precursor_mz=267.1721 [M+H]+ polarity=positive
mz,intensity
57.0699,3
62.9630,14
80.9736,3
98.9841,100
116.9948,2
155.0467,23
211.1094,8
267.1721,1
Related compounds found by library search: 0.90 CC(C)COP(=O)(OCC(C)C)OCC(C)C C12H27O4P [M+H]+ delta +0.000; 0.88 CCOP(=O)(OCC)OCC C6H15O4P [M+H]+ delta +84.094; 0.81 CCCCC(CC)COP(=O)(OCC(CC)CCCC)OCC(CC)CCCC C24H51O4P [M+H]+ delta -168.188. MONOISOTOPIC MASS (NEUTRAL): 266.1647. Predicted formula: C12H27O4P. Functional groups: phosphate. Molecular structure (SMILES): CCCCOP(=O)(OCCCC)OCCCC. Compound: Tributyl phosphate. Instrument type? Orbitrap ID-X, MSn scans merged into one pseudo-MS2. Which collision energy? stepped or merged NCE 15/20/40/60.
